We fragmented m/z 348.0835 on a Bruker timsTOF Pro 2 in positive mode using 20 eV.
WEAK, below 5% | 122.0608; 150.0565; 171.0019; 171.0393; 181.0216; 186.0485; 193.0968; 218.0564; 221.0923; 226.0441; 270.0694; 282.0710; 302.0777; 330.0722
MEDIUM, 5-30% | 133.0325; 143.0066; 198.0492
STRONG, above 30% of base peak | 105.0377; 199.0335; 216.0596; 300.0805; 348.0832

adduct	[M+H]+
neutral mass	347.0758
candidate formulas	C15H19ClFNO3S (+1.2 ppm), C15H16ClF2NO4 (+7.6 ppm), C9H17F3N5O2PS (-8.8 ppm); 97 CHNOPSFCl formulas within 10 ppm
formula	C15H19ClFNO3S
precursor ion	C15H20ClFNO3S+
fragments	300.0805 C14H16ClFNO3+, 270.0694 C13H14ClFNO2+, 216.0596 C10H12ClFNO+, 198.0492 C10H10ClFN+, 143.0066 C7H5ClF+, 133.0325 C5H9O2S+, 105.0377 C4H9OS+
rdbe	6
smiles	c1(C2OCCC2NC(=O)C(O)CCSC)ccc(Cl)c(F)c1
